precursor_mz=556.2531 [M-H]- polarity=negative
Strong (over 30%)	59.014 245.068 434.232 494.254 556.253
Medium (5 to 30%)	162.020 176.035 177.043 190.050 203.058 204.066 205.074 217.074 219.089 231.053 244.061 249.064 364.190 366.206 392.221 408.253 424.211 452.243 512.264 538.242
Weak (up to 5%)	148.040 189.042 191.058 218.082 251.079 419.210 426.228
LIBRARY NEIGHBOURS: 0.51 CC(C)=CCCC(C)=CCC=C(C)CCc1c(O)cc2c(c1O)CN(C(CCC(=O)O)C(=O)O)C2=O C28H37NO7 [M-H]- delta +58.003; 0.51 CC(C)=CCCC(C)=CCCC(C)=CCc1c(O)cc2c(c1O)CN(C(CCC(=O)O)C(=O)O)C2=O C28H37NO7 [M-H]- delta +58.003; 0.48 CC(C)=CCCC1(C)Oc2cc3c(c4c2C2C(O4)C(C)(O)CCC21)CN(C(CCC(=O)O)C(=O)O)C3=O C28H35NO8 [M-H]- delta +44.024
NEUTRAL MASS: 557.2625
FORMULA: C30H39NO9
NEUTRAL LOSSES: CO2 (carbon dioxide) to 512.264
DIAGNOSTIC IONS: 59.014 = acetate or sugar cross-ring ion
RDBE: 12
CLASS: Carboxylic acids and derivatives / Amino acids, peptides, and analogues
SMILES: CC(=O)OC1CCC2(C)C(CCC(C)C23Cc2c(O)cc4c(c2O3)CN(C(CCC(=O)O)C(=O)O)C4=O)C1(C)C
INSTRUMENT: Orbitrap ID-X
COLLISION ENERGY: NCE 20/45/60 merged
